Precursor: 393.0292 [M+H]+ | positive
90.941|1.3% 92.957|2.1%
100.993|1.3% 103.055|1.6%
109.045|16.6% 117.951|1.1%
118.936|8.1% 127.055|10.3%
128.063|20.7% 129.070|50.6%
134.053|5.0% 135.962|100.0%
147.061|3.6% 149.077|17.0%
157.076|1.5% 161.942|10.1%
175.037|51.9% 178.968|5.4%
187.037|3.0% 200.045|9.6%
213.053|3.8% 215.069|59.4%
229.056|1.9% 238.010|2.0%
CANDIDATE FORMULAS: C15H12ClF3N2O3S (+2.5 ppm), C9H15F2N4O5PS2 (+7.6 ppm), C13H6F2N8O3S (-8.3 ppm), C12H6FN8O5P (+9.3 ppm); 239 CHNOPSFCl formulas within 10 ppm
FORMULA: C15H12ClF3N2O3S
FRAGMENTS: 215.069 C11H10F3O+, 175.037 C8H6F3O+, 135.962 C3H3ClNOS+, 129.070 C10H9+, 128.063 C10H8+
SMILES: O=C(NC1CC(c2cccc(OC(F)(F)F)c2)C1)c1snc(O)c1Cl
NAME: 4-chloro-3-hydroxy-N-[(1r,3r)-3-[3-(trifluoromethoxy)phenyl]cyclobutyl]-1,2-thiazole-5-carboxamide
INSTRUMENT: Bruker timsTOF Pro 2
COLLISION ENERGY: 40 eV
CCS: 181.5
